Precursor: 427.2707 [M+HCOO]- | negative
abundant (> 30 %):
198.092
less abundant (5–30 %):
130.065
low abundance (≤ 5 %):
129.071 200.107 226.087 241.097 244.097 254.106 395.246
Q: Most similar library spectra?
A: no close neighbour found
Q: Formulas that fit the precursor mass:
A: C15H38N6O3S (-0.3 ppm), C23H34N4O (-2.0 ppm), C15H36ClFN8 (-2.8 ppm), C17H39ClN4O3 (+3.7 ppm), C16H39N4O4P (+4.2 ppm); 13 CHNOPSFCl formulas within 5 ppm
Q: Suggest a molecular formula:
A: C23H34N4O
Q: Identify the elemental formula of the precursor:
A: C24H35N4O3-
Q: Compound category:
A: Organoheterocyclic compounds > Pyrroles > Substituted pyrroles
Q: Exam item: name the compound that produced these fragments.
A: 5-(3,4-dimethylphenyl)-N-[3-(4-ethylpiperazin-1-yl)propyl]-2-methyl-1H-pyrrole-3-carboxamide
Q: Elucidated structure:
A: CCN1CCN(CCCNC(=O)c2cc(-c3ccc(C)c(C)c3)[nH]c2C)CC1
Q: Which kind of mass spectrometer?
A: Orbitrap ID-X
Q: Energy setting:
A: NCE 60
